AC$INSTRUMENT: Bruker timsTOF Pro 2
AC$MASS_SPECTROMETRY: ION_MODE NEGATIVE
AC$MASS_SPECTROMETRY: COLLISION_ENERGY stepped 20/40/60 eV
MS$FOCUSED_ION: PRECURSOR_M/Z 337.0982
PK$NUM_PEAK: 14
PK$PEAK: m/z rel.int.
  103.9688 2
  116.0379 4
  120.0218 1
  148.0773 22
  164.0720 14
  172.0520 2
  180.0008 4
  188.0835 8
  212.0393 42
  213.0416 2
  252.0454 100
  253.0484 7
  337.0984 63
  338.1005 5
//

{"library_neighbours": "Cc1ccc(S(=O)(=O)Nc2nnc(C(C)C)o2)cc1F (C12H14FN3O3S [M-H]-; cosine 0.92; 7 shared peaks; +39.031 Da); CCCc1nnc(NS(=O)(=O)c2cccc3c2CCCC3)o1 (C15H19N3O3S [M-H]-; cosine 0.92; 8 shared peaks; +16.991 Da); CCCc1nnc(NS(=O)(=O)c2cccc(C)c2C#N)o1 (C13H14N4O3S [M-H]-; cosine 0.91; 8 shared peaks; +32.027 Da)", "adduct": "[M-H]-", "formula": "C14H18N4O4S", "fragments": "252.0454 C10H10N3O3S-, 212.0393 C9H10NO3S-, 148.0773 C9H10NO-", "smiles": "CCCc1nnc(NS(=O)(=O)c2ccc(C(=O)N(C)C)cc2)o1", "name": "N,N-dimethyl-4-[(5-propyl-1,3,4-oxadiazol-2-yl)sulfamoyl]benzamide"}
